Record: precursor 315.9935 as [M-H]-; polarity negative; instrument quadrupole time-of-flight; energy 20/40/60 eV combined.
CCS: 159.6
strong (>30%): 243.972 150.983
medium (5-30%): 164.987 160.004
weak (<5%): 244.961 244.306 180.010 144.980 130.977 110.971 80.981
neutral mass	317.0003
candidate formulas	C15H9ClNO3P (-0.3 ppm), C9H10F3NO4S2 (+1.4 ppm), C9H8ClF4N3OS (-1.6 ppm), C7H7F3N3O6P (-5.3 ppm), C12H2ClF2N7 (-6.5 ppm); 72 CHNOPSFCl formulas within 10 ppm
formula	C9H10F3NO4S2
name	3-[N-methyl-5-(trifluoromethyl)thiophene-2-sulfonamido]propanoic acid
smiles	CN(CCC(=O)O)S(=O)(=O)c1ccc(C(F)(F)F)s1
